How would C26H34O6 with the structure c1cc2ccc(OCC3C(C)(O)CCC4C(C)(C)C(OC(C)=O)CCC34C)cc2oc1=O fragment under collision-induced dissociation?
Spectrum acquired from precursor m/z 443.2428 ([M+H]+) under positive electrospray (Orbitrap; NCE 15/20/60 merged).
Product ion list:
dominant (30-100%) | 163.039 [C9H7O3+] 203.179 [C15H23+] 365.211 [C24H29O3+] 383.222 [C24H31O4+]
intermediate (5-30%) | 95.085 [C7H11+] 105.070 [C8H9+] 107.085 [C8H11+] 109.101 [C8H13+] 119.049 [C8H7O+] 119.085 [C9H11+] 133.101 [C10H13+] 147.117 [C11H15+]
